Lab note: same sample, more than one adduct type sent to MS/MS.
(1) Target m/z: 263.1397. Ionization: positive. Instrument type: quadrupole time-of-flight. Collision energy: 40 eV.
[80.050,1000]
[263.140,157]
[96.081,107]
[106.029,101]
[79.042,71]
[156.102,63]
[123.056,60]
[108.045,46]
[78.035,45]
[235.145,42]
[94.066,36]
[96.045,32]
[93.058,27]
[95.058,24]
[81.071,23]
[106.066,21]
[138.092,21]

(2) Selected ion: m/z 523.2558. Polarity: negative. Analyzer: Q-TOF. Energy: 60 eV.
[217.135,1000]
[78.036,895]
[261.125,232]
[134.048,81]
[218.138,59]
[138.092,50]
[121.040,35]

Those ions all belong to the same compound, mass 262.1324 from 263.1397 as [M+H]+, 262.1315 from 523.2558 as [2M-H]-.
Formula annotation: C14H18N2O3
Fragment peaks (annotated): from the [M+H]+ precursor, 156.102 C8H14NO2+; 106.029 C6H4NO+; 96.081 C6H10N+; 80.050 C5H6N+; 79.042 C5H5N+
Molecular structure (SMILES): O=C(O)CC1CCCN(C(=O)c2ccncc2)CC1
